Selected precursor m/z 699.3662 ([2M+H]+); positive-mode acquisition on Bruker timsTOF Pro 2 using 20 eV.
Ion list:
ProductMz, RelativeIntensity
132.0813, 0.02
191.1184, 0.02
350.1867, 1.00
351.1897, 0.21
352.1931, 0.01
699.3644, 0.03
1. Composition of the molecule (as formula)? C21H23N3O2
2. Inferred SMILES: C1c2ccccc2CNC1C(=O)Nc1ccc2c(c1)CCCN2C(C)=O
3. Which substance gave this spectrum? N-(1-acetyl-1,2,3,4-tetrahydroquinolin-6-yl)-1,2,3,4-tetrahydroisoquinoline-3-carboxamide
